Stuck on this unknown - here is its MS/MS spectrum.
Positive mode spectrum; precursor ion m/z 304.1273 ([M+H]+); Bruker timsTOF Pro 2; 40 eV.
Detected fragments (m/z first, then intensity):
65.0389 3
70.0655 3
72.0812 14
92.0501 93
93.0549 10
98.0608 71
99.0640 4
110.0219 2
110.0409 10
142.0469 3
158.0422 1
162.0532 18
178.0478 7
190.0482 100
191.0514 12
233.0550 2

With [M+H]+ as the ion type, we get M = 304.1273 - 1.0073 = 303.1200.
Of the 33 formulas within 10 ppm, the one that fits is C13H16F3N3O2 (+1.9 ppm, RDBE 6).
Can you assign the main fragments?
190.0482 C8H7F3NO+, loss of C5H10N2O
178.0478 C7H7F3NO+, loss of C6H10N2O
162.0532 C7H7F3N+, loss of C6H10N2O2
98.0608 C5H8NO+, loss of C8H9F3N2O
72.0812 C4H10N+, loss of C9H7F3N2O2
Possible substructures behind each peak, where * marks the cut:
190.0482 *Cc1cccnc1OCC(F)(F)F
178.0478 *c1cccnc1OCC(F)(F)F
98.0608 *C(=O)N1CCCC1
72.0812 *N1CCCC1
So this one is N-{[2-(2,2,2-trifluoroethoxy)pyridin-3-yl]methyl}pyrrolidine-1-carboxamide, C13H16F3N3O2, with SMILES O=C(NCc1cccnc1OCC(F)(F)F)N1CCCC1.
